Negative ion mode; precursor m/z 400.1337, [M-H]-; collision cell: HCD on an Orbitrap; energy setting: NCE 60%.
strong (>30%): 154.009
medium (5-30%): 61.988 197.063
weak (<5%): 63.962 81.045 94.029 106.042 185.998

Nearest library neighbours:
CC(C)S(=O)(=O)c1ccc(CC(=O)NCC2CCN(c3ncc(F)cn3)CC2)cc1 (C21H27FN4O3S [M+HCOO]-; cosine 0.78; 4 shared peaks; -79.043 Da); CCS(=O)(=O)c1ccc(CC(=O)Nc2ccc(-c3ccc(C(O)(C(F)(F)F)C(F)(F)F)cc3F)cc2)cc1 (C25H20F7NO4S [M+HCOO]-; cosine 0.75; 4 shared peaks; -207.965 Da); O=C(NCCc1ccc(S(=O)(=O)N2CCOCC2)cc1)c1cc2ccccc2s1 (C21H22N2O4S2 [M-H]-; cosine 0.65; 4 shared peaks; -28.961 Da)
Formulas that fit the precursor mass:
C20H23N3O4S (+0.1 ppm), C18H25F2N3OS2 (+0.7 ppm), C19H21FN5O2P (-1.8 ppm); 70 CHNOPSFCl formulas within 5 ppm
Elemental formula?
C20H23N3O4S
Fragmentation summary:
197.063 C10H13O2S-
Note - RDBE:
11
What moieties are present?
amide, sulfone, benzene ring, furan, pyrazole
Assigned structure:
CC(C)S(=O)(=O)c1ccc(CC(=O)NCc2ccc(-c3ccnn3C)o2)cc1
